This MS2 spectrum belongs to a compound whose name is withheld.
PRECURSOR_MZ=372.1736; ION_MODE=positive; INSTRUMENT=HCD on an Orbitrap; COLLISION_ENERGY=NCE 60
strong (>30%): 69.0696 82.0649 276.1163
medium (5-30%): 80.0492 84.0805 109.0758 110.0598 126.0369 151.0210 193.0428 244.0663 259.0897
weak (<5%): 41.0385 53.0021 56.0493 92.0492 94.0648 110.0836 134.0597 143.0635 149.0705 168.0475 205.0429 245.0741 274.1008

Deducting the [M+H]+ adduct from the precursor gives 372.1736 - 1.0073 = 371.1663 Da.
Of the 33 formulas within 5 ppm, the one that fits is C20H25N3O2S (-1.1 ppm, RDBE 10).
Fragment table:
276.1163 C14H18N3OS+, loss of C6H8O
259.0897 C14H15N2OS+, loss of C6H11NO
244.0663 C13H12N2OS+, loss of C7H14NO
193.0428 C9H9N2OS+, loss of C11H17NO
110.0598 C6H8NO+, loss of C14H18N2OS
82.0649 C5H8N+, loss of C15H18N2O2S
69.0696 C5H9+, loss of C15H17N3O2S
ID: C(=O)(C1CCCC1)N1CCC(c2nnc(-c3ccccc3OC)s2)CC1  FORMULA: C20H25N3O2S
